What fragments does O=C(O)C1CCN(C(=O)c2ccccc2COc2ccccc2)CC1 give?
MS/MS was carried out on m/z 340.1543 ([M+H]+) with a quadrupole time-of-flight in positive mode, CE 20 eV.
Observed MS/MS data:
119.0497 3
130.0868 5
211.0757 35
246.1130 100
340.1549 13
